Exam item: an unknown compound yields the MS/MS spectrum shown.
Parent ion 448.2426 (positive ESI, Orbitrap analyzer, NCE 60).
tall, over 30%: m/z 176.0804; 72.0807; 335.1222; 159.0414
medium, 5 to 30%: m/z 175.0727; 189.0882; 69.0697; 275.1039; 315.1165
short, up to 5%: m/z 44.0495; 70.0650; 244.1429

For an [M+H]+ ion, the uncharged species has mass 448.2426 - 1.0073 = 447.2353 Da.
Formula: C22H28F3N7, -1.1 ppm, RDBE 11 (one of 54 candidates at 5 ppm).
Proposed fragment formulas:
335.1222 C15H14F3N6+, loss of C7H15N
315.1165 C15H13F2N6+, loss of C7H16FN
244.1429 C12H16N6+, loss of C10H13F3N
72.0807 C4H10N+, loss of C18H19F3N6
70.0650 C4H8N+, loss of C18H21F3N6
69.0697 C5H9+, loss of C17H20F3N7
44.0495 C2H6N+, loss of C20H23F3N6
This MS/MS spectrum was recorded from c1ccc(CNc2nc(NCCN(C)C)nc3c2ncn3C(C)C2CC2)cc1C(F)(F)F, which has the formula C22H28F3N7.
